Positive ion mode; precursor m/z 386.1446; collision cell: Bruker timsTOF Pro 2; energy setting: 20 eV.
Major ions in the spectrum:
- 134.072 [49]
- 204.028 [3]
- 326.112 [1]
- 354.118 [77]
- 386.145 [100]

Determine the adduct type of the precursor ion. [M+H]+. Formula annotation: C16H18F3N5O3. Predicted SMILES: COCc1nc2n(n1)CC(NC(=O)c1cccnc1OCC(F)(F)F)CC2.
